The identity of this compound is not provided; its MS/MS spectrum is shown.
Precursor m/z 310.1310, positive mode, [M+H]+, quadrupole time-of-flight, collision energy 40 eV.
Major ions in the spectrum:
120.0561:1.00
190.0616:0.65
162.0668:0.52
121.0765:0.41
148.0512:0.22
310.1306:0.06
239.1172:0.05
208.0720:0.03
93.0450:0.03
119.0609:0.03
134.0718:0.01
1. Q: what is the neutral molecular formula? C16H15N5O2
2. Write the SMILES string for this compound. Cc1oc(-c2cnn(C)c2)nc1C(=O)N1CCc2cnccc21
